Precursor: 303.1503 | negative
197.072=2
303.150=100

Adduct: [M-H]-
Formula: C20H20N2O
Rdbe: 12
Smiles: Cc1ccc(CN2CCc3[nH]c4ccccc4c(=O)c3C2)cc1
Instrument: Orbitrap ID-X
Collision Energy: NCE 20
